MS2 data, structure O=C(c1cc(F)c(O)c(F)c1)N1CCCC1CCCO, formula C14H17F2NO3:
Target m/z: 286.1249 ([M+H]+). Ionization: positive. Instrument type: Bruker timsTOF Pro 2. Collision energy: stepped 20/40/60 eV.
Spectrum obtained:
70.0655:5 95.0858:8 101.0201:26 112.1123:7 113.0963:3 129.0152:21 130.1231:7 157.0100:100 174.0364:5 186.0364:4 268.1147:18 286.1254:32
